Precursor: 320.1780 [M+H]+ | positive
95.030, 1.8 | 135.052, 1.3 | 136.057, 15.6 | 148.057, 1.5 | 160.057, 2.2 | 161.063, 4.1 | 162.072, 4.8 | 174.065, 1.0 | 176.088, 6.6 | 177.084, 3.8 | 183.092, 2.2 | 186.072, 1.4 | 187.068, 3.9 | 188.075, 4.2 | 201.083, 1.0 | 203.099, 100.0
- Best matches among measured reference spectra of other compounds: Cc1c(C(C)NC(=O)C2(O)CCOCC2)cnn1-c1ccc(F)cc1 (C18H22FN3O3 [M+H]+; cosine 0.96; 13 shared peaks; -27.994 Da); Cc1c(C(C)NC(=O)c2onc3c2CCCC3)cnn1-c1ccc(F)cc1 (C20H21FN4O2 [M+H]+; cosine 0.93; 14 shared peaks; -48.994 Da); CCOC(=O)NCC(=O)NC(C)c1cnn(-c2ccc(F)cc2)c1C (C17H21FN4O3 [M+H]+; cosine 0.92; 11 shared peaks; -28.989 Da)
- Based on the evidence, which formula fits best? C17H22FN3O2
- For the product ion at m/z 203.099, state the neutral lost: C5H11NO2
- Identify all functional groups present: amide, benzene ring, pyrazole, aryl fluoride
- What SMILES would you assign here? Cc1c(C(C)NC(=O)COC(C)C)cnn1-c1ccc(F)cc1
- MS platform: Bruker timsTOF Pro 2
- Which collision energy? 40 eV
- CCS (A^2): 182.2
